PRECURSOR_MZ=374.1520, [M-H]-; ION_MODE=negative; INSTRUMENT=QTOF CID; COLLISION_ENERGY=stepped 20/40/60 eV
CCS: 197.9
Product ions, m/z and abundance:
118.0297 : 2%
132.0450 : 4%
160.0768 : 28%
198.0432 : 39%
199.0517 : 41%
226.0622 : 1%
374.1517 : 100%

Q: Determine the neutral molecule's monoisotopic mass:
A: 375.1583
Q: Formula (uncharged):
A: C22H21N3O3
Q: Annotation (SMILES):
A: COc1ccc(C2CCCN2Cc2nc3c(oc4ccccc43)c(=O)[nH]2)cc1
